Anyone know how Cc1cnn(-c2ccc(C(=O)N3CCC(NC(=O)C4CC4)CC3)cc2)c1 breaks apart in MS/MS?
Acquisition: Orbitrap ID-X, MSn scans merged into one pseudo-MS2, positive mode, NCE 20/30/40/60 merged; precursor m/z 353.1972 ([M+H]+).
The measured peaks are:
peak	m/z	RA	assignment
1	63.0229	2	C5H3+
2	84.0805	2	C5H10N+
3	90.0338	4	C6H4N+
4	95.0491	5	C6H7O+
5	103.0541	8
6	108.0443	3	C6H6NO+
7	115.0416	2	C8H5N+
8	128.0618	4
9	130.0649	12	C9H8N+
10	135.0551	5	C7H7N2O+
11	142.0524	10	C9H6N2+
12	155.0602	3	C10H7N2+
13	156.0680	5	C10H8N2+
14	157.0757	21	C10H9N2+
15	185.0708	100	C11H9N2O+
16	353.1966	3	C20H25N4O2+
